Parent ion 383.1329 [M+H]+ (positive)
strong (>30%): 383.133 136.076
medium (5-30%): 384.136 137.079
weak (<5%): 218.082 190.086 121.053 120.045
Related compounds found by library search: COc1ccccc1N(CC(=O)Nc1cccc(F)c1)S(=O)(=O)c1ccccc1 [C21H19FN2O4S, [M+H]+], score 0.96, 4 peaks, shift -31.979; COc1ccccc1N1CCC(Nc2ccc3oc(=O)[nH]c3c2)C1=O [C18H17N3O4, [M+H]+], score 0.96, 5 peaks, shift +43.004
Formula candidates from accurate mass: C17H17F3N4O3 (+0.9 ppm), C23H15FN4O (+6.9 ppm), C15H16F6N4O (+7.3 ppm), C11H26Cl2F2N6S (-7.5 ppm), C20H14N8O (-9.0 ppm); 135 CHNOPSFCl formulas within 10 ppm
What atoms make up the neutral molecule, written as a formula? C17H17F3N4O3
Putative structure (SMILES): C(F)(F)(F)Cn1cc(NC(=O)C2CC(=O)N(c3ccccc3OC)C2)cn1
Instrument: Bruker timsTOF Pro 2
Which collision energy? 20 eV
CCS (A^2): 189.3
